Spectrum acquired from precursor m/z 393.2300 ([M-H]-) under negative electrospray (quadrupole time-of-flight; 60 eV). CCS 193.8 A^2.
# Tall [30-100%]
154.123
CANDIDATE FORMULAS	C20H31FN4O3 (-1.9 ppm), C17H32F2N4O4 (-4.8 ppm), C21H29F3N4 (+7.2 ppm), C19H26N10 (+7.8 ppm), C13H34N10S2 (-9.3 ppm); 44 CHNOPSFCl formulas within 10 ppm
FORMULA	C20H31FN4O3
SMILES	CN(CC1CC(F)CN1Cc1nccn1C)C(=O)C1(C(=O)O)CCCCCC1
